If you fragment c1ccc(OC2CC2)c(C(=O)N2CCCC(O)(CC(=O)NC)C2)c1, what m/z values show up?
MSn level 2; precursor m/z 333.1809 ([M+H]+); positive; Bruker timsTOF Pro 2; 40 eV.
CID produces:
+++ [over 30%]: 105.070 [C8H9+] / 115.055 [C9H7+] / 133.029 [C8H5O2+] / 133.065 [C9H9O+]
++ [5 to 30%]: 77.039 [C6H5+] / 91.054 [C7H7+] / 96.081 [C6H10N+] / 105.034 [C7H5O+] / 117.070 [C9H9+] / 126.092 [C7H12NO+] / 143.050 [C10H7O+] / 161.060 [C10H9O2+] / 164.108 [C10H14NO+] / 195.150
+ [up to 5%]: 138.092 [C8H12NO+] / 155.119 [C8H15N2O+]
CCS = 175.4
